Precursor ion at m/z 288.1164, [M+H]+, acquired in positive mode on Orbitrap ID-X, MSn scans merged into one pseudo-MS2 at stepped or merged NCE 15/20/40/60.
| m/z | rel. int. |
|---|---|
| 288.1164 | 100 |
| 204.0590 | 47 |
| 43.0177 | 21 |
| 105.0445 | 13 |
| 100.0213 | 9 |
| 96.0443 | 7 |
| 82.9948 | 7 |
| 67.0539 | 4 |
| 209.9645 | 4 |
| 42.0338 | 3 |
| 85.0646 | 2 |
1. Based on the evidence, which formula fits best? C15H17N3OS
2. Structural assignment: Cc1cc(SCC2CCCO2)nc(-c2ccccn2)n1
